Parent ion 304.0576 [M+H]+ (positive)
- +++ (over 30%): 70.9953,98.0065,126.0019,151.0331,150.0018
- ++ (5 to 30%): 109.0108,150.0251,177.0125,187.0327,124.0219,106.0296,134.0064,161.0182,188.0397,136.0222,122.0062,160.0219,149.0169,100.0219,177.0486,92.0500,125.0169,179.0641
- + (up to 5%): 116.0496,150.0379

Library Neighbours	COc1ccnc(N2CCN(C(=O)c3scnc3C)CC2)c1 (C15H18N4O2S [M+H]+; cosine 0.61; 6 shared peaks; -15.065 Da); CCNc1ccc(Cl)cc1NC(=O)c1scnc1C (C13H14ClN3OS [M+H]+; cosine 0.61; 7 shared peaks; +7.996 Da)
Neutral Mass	303.0500
Candidate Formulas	C14H13N3OS2 (+1.1 ppm), C7H10F4N5O2P (-1.7 ppm), C19H10FNS (-4.9 ppm), C22H6FN (+6.3 ppm), C10H19ClFNO2S2 (-8.8 ppm); 61 CHNOPSFCl formulas within 10 ppm
Formula	C14H13N3OS2
Precursor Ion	C14H14N3OS2+
Fragments	151.0331 C7H7N2S+; 126.0019 C5H4NOS+; 98.0065 C4H4NS+
Smiles	CCN(C(=O)c1scnc1C)c1nc2ccccc2s1
Name	N-(1,3-benzothiazol-2-yl)-N-ethyl-4-methyl-1,3-thiazole-5-carboxamide
Instrument	Bruker timsTOF Pro 2
Collision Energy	60 eV
Ccs	166.3
